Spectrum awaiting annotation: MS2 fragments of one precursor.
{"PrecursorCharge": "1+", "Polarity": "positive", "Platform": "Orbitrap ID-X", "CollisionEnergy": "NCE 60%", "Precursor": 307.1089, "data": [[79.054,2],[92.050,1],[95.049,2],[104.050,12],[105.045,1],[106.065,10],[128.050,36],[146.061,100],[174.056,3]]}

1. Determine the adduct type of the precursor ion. [M+H]+
2. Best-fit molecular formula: C18H14N2O3
3. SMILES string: O=C(COC(=O)c1ccc2ccccc2n1)Nc1ccccc1
